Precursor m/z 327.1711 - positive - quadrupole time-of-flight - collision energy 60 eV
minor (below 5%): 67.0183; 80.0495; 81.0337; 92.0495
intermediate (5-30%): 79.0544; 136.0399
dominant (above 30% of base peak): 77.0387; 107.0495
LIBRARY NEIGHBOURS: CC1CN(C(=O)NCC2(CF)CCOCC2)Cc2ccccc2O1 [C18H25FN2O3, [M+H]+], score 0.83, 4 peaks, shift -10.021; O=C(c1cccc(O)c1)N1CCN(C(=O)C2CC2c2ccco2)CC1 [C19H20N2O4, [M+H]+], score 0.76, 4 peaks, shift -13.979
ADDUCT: [M+H]+
NEUTRAL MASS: 326.1630
FORMULA: C19H22N2O3
RDBE: 10
GROUPS: amide; benzene ring; pyridine
SMILES: Cc1cc(=O)c(C(=O)NCc2cccc(OC3CCCC3)c2)c[nH]1
